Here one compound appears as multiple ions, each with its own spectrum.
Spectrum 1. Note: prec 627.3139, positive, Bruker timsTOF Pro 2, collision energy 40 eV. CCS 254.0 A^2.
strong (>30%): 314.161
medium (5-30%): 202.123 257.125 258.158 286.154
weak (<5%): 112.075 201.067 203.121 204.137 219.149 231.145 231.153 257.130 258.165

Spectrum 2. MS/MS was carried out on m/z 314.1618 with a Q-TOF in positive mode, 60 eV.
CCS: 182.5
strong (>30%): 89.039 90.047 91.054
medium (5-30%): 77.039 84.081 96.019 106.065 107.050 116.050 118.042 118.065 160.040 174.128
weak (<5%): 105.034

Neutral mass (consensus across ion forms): 313.1533 from 627.3139 as [2M+H]+, 313.1545 from 314.1618 as [M+H]+
Formula: C16H19N5O2
Fragments: from the [2M+H]+ precursor, 314.161 C16H20N5O2+, 204.137 C13H18NO+, 202.123 C13H16NO+, 201.067 C11H9N2O2+
Smiles: O=C(NCc1ccc(C(=O)N2CCCCC2)cc1)c1c[nH]nn1
Name: N-{[4-(piperidine-1-carbonyl)phenyl]methyl}-1H-1,2,3-triazole-4-carboxamide
